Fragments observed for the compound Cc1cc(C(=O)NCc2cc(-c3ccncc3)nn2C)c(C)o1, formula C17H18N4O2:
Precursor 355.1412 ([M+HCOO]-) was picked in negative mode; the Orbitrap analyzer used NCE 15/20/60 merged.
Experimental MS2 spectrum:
44.9976 0.50; 54.0343 0.12; 95.0496 0.04; 108.0448 0.02; 122.0241 0.08; 158.0714 0.05; 309.1355 1.00
